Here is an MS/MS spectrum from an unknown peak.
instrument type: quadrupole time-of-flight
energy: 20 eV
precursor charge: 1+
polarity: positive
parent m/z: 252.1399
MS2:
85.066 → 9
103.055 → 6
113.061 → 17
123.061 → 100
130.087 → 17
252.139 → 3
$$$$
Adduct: [M+H]+
Formula: C14H18FNO2
Smiles: CC(NC(=O)C1CCOCC1)c1ccc(F)cc1
Name: N-[1-(4-fluorophenyl)ethyl]oxane-4-carboxamide
